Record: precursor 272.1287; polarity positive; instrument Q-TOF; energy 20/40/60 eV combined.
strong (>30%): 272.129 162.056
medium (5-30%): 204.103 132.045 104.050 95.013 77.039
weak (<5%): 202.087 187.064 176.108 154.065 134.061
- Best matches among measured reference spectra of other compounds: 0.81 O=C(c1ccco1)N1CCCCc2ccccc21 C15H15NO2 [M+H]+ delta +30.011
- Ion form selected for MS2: [M+H]+
- Which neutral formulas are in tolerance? C16H17NO3 (+2.1 ppm), C11H18ClN5O (+5.3 ppm), C7H22N5O2PS (-6.5 ppm), C14H14FN5 (-7.0 ppm); 20 CHNOPSFCl formulas within 10 ppm
- Which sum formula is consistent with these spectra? C16H17NO3
- Precursor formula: C16H18NO3+
- Determine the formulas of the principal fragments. 204.103 C12H14NO2+, 187.064 C11H9NO2+, 162.056 C9H8NO2+, 134.061 C8H8NO+, 132.045 C8H6NO+, 104.050 C7H6N+, 95.013 C5H3O2+, 77.039 C6H5+
- Determine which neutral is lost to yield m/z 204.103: C4H4O
- Key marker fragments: 77.039 = phenyl
- Functional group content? amide; methoxy; benzene ring; furan
- Report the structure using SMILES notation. COc1cccc2c1CCCCN2C(=O)c1ccco1
